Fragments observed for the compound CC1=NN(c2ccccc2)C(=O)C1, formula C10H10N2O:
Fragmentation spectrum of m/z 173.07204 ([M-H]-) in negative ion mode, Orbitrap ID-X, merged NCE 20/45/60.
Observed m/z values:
173.07142 100
92.04989 17
65.99791 9
41.00279 3
